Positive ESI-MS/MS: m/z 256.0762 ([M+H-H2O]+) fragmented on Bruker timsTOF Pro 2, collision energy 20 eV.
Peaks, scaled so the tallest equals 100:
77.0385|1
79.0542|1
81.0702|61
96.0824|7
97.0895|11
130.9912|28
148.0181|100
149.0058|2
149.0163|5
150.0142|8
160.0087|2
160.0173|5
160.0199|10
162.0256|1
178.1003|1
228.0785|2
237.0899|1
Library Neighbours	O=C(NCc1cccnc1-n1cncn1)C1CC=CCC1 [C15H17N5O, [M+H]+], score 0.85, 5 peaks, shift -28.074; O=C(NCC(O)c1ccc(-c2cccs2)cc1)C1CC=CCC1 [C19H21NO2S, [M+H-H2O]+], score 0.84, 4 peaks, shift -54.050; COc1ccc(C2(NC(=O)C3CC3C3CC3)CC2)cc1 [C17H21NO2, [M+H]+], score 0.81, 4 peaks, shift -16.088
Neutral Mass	273.0783
Formula	C10H15N3O4S
Rdbe	5
Groups	carboxylic acid, sulfonamide, imidazole
Smiles	C1CCC(CNS(=O)(=O)c2c[nH]cn2)(C(=O)O)C1
